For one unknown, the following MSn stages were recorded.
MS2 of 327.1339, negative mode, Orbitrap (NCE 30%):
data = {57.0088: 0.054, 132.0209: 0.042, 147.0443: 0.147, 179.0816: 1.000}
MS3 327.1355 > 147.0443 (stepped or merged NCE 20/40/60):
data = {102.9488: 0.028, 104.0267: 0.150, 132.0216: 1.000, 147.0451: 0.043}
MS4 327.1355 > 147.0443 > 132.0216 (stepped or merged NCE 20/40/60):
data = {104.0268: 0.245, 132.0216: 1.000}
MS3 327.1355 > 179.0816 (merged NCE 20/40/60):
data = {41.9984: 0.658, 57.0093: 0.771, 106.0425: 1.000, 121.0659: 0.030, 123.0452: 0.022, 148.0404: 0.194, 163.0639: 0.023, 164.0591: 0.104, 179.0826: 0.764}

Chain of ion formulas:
C18H19N2O4- -(C9H12N2O2)-> C9H7O2- -(CH3)-> C8H4O2-
C18H19N2O4- -(C9H8O2)-> C9H11N2O2-
Ionized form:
[M-H]-
What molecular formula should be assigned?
C18H20N2O4
Proposed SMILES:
COc1ccc(CC(=O)NNC(=O)Cc2ccc(OC)cc2)cc1
Annotated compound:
2-(4-methoxyphenyl)-N'-[(4-methoxyphenyl)acetyl]acetohydrazide
